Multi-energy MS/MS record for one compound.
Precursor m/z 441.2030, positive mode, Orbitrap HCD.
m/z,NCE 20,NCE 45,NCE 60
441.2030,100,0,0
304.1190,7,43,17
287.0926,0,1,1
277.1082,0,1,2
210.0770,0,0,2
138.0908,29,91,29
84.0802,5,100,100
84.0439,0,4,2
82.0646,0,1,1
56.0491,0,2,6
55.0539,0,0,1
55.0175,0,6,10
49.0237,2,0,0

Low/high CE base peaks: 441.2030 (C25H25N6O2+) / 84.0802 (C5H10N+).
Which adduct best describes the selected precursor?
[M+H]+
What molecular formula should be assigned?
C25H24N6O2
What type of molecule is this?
Benzene and substituted derivatives / Diphenylethers
Translate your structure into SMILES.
C=CC(=O)N1CCCC(n2nc(-c3ccc(Oc4ccccc4)cc3)c3c(N)ncnc32)C1
Name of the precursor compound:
Ibrutinib
